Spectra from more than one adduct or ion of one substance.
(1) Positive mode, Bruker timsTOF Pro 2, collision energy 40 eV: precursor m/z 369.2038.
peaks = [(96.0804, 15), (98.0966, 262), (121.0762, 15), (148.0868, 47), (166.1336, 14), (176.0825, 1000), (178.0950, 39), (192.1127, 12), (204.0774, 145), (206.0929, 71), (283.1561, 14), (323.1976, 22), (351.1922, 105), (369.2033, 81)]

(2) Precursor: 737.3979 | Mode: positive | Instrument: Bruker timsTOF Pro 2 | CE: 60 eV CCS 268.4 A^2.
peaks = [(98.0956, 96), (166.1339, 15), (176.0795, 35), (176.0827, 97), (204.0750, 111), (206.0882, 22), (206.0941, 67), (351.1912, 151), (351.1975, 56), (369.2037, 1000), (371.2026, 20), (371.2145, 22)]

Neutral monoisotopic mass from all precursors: 368.1965 from 369.2038 as [M+H]+, 368.1953 from 737.3979 as [2M+H]+.
What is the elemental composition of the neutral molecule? C19H24N6O2
Peak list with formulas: from the [2M+H]+ precursor, 369.2037 C19H25N6O2+; 351.1912 C19H23N6O+; 206.0941 C10H12N3O2+; 176.0827 C9H10N3O+; 98.0956 C6H12N+
Resolved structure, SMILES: c1cnn(CC2CCN(C(=O)Cc3c(C)nc4cc(=O)[nH]n4c3C)CC2)c1
Name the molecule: 5,7-dimethyl-6-(2-oxo-2-{4-[(1H-pyrazol-1-yl)methyl]piperidin-1-yl}ethyl)-1H,2H-pyrazolo[1,5-a]pyrimidin-2-one
